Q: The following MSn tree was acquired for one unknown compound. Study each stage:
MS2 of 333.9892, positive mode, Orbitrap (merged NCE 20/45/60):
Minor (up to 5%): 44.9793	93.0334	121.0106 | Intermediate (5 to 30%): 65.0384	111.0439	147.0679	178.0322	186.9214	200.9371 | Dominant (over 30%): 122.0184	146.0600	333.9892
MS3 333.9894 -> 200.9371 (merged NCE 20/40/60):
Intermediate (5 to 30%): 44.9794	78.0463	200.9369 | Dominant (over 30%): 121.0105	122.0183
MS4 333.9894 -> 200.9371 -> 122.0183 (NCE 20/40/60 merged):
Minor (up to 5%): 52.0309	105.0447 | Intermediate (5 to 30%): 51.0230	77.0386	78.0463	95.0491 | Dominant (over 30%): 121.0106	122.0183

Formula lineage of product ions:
C15H13BrNOS+ -(C8H7NO)-> C7H6BrS+ -(Br)-> C7H6S+
adduct	[M+H]+
formula	C15H12BrNOS
smiles	Brc1ccc(SCCc2nc3ccccc3o2)cc1
